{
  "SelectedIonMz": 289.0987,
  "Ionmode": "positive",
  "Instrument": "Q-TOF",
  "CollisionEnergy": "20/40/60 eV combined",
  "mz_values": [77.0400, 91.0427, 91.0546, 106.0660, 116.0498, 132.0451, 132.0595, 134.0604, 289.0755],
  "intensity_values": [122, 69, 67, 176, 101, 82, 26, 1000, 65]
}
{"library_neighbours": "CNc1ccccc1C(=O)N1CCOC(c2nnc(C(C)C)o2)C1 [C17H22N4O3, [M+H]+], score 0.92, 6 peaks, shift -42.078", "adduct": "[M+H]+", "candidate_formulas": "C15H13FN2O3 (+1.4 ppm), C15H13F5 (-8.0 ppm), C8H18FN2O6P (+9.6 ppm); 48 CHNOPSFCl formulas within 10 ppm", "formula": "C15H13FN2O3", "fragments": "134.0604 C8H8NO+, 116.0498 C8H6N+, 91.0546 C7H7+", "groups": "carboxylic acid; amide; aniline nitrogen; benzene ring; aryl fluoride", "smiles": "CNc1ccccc1C(=O)Nc1ccc(F)c(C(=O)O)c1"}
